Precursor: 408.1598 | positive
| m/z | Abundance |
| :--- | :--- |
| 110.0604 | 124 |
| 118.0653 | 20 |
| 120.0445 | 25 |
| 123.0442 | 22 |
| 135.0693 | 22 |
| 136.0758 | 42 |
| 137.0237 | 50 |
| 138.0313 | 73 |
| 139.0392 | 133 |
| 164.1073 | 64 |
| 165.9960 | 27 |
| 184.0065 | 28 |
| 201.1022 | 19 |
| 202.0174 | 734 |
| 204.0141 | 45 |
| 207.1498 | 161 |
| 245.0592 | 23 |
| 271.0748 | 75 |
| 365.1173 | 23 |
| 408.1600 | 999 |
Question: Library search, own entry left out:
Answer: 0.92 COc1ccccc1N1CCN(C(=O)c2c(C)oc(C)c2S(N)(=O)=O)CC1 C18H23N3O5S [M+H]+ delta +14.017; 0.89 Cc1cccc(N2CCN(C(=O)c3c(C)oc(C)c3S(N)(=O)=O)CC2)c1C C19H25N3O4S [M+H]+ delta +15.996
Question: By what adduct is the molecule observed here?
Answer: [M+H]+
Question: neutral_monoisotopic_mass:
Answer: 407.1515
Question: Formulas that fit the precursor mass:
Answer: C19H25N3O5S (+2.5 ppm), C12H22FN9O4S (+6.3 ppm), C15H18F5N7O (+7.9 ppm); 138 CHNOPSFCl formulas within 10 ppm
Question: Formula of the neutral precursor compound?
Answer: C19H25N3O5S
Question: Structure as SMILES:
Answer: CCOc1ccccc1N1CCN(C(=O)c2c(C)oc(C)c2S(N)(=O)=O)CC1
Question: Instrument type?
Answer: Bruker timsTOF Pro 2
Question: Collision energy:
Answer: stepped 20/40/60 eV
Question: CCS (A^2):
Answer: 195.1
